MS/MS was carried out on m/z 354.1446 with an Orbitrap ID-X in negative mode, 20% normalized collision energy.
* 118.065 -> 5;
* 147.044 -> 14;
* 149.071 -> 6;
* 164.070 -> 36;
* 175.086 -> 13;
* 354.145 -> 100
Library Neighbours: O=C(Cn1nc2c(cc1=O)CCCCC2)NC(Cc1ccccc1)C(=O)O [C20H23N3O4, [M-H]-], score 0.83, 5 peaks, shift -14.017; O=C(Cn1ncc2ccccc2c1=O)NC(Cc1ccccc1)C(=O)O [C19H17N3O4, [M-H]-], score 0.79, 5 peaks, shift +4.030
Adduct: [M-H]-
Formula: C19H21N3O4
Precursor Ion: C19H20N3O4-
Fragments: 175.086 C10H11N2O-; 164.070 C9H10NO2-; 147.044 C9H7O2-
Smiles: O=C(Cn1nc2c(cc1=O)CCCC2)NC(Cc1ccccc1)C(=O)O
